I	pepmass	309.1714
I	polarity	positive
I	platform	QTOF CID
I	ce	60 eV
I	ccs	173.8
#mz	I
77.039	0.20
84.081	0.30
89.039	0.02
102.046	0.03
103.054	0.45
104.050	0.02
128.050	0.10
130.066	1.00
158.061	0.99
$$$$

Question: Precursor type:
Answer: [M+H]+
Question: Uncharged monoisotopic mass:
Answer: 308.1637
Question: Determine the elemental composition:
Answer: C18H20N4O
Question: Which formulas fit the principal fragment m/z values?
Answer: 158.061 C10H8NO+, 130.066 C9H8N+, 128.050 C9H6N+, 84.081 C5H10N+, 77.039 C6H5+
Question: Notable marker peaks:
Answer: 130.066 = indolylmethyl (quinolinium), 77.039 = phenyl
Question: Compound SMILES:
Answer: C1(Cn2cccn2)CCCN1C(=O)c1c(C)[nH]c2ccccc12
Question: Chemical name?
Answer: 2-methyl-3-{2-[(1H-pyrazol-1-yl)methyl]pyrrolidine-1-carbonyl}-1H-indole
